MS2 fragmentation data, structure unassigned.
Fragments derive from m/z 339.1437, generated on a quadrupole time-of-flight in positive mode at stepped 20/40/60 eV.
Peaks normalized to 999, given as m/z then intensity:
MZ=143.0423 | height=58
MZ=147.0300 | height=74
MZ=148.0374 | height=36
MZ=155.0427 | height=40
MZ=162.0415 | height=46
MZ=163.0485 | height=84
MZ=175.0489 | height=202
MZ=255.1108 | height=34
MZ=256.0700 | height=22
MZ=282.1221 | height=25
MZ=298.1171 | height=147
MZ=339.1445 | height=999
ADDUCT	[M+H]+
NEUTRAL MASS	338.1354
PRECURSOR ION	C16H18F3N4O+
FRAGMENTS	175.0489 C7H6F3N2+; 163.0485 C6H6F3N2+; 162.0415 C6H5F3N2+
FORMULA	C16H17F3N4O
RDBE	9
SMILES	Cc1nnc(C23CCCC2CN(c2ccncc2C(F)(F)F)C3)o1
